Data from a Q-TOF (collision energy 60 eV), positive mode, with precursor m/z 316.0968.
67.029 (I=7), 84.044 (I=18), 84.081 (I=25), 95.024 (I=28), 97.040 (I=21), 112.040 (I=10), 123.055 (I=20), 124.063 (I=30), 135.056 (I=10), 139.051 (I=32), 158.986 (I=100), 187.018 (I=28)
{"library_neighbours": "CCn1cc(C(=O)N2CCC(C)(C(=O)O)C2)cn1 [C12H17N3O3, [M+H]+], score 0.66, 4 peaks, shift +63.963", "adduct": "[M+H]+", "candidate_formulas": "C12H14F5NO3 (+0.4 ppm), C11H23FNO2PS2 (+1.1 ppm), C12H17N3O5S (+2.0 ppm), C15H22ClNS2 (+4.1 ppm), C16H17N3S2 (+9.9 ppm); 55 CHNOPSFCl formulas within 10 ppm", "formula": "C12H17N3O5S", "fragments": "187.018 C6H7N2O3S+; 158.986 C4H3N2O3S+; 124.063 C6H8N2O+", "diagnostic_ions": "84.081 = tetrahydropyridinium (piperidine type)", "groups": "carboxylic acid; sulfonamide; piperidine; pyrazole", "smiles": "C1(C(=O)O)CCCN(S(=O)(=O)c2cnn3c2OCCC3)C1", "name": "1-{5H,6H,7H-pyrazolo[3,2-b][1,3]oxazine-3-sulfonyl}piperidine-3-carboxylic acid"}
